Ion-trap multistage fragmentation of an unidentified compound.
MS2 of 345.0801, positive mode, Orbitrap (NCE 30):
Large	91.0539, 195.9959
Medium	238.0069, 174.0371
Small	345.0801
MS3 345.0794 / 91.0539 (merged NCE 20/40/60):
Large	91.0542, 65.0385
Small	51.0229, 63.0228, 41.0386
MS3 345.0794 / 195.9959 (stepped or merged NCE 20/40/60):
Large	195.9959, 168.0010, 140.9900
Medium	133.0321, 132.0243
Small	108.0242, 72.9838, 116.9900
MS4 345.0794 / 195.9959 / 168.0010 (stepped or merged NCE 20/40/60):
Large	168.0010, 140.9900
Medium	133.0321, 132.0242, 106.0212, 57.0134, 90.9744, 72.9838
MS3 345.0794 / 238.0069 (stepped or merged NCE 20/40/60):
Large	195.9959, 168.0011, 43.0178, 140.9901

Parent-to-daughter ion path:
C18H15ClFN2O2+, minus C11H8ClFN2O2 gives C7H7+
C18H15ClFN2O2+, minus C9H11NO gives C9H4ClFNO+, minus CO gives C8H4ClFN+
C18H15ClFN2O2+, minus C7H9N gives C11H6ClFNO2+
{"adduct": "[M+H]+", "formula": "C18H14ClFN2O2", "smiles": "Cc1onc(-c2c(F)cccc2Cl)c1C(=O)NCc1ccccc1"}
